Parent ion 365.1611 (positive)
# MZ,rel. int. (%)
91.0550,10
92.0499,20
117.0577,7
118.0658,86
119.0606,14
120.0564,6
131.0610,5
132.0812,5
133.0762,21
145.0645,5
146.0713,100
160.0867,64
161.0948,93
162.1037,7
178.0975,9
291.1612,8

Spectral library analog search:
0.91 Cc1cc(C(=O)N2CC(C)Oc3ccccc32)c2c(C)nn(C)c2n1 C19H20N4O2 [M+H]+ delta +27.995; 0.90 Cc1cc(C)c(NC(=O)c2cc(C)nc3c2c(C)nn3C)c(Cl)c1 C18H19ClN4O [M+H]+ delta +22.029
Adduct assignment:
[M+H]+
What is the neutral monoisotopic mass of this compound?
364.1535
Which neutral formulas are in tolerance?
C11H22FN8O3P (+0.5 ppm), C20H20N4O3 (+0.8 ppm), C11H25N8O2PS (-5.6 ppm), C20H25FO3S (+8.2 ppm); 81 CHNOPSFCl formulas within 10 ppm
Based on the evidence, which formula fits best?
C20H20N4O3
Annotate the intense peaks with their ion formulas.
160.0867 C9H10N3+; 146.0713 C8H8N3+; 118.0658 C8H8N+
Annotation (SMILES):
Cc1cc(C(=O)Nc2ccc(C3CC3C(=O)O)cc2)c2c(C)nn(C)c2n1
MS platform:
Bruker timsTOF Pro 2
Collision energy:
60 eV
CCS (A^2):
269.7
